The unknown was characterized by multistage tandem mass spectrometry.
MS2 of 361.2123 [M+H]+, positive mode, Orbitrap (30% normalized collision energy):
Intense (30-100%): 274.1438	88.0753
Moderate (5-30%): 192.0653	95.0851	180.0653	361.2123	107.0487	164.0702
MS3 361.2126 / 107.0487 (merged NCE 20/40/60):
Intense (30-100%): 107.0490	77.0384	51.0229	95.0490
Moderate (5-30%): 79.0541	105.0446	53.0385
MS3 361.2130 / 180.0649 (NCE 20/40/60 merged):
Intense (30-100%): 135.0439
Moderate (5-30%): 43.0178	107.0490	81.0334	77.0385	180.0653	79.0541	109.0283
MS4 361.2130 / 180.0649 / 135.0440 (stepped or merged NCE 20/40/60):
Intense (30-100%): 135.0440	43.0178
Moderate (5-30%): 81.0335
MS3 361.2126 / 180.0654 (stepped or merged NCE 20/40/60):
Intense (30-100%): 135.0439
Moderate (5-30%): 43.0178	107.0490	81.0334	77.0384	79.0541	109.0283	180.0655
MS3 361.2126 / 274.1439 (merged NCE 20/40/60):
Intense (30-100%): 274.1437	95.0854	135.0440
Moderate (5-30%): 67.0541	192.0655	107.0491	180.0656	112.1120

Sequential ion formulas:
C20H29N2O4+, minus C13H22N2O3 gives C7H7O+
C20H29N2O4+, minus C11H19NO gives C9H10NO3+, minus CH3NO gives C8H7O2+
C20H29N2O4+, minus C4H9NO gives C16H20NO3+
Formula	C20H28N2O4
Name	N-{[1-(morpholin-4-yl)cyclohexyl]methyl}-2,3-dihydro-1,4-benzodioxine-2-carboxamide
Smiles	O=C(NCC1(N2CCOCC2)CCCCC1)C1COc2ccccc2O1
